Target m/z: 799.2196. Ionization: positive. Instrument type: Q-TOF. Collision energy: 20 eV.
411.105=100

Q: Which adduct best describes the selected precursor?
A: [2M+Na]+
Q: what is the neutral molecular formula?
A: C19H15F3N4O2
